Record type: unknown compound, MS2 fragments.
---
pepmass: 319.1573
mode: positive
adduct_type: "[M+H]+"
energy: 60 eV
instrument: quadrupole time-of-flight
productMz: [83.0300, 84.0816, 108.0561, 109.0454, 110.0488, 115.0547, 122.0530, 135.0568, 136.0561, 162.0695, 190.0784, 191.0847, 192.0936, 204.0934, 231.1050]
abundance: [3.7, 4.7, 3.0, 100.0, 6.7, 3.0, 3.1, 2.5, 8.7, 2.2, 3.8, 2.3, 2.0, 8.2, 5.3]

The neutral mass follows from [M+H]+ as 319.1573 - 1.0073 = 318.1500 Da.
Formula: C16H19FN4O2, +2.6 ppm, RDBE 9 (one of 36 candidates at 10 ppm).
Working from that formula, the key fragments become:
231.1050 C12H12FN4+, loss of C4H8O2
204.0934 C11H11FN3+, loss of C5H9NO2
190.0784 C10H9FN3+, loss of C6H11NO2
109.0454 C7H6F+, loss of C9H14N4O2; fluorobenzyl
84.0816 C5H10N+, loss of C11H10FN3O2
Confirmed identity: 2-{3-[(2-fluorophenyl)methyl]-5H,6H,7H,8H-[1,2,4]triazolo[4,3-a]pyrazin-7-yl}butanoic acid, C16H19FN4O2, CCC(C(=O)O)N1CCn2c(Cc3ccccc3F)nnc2C1
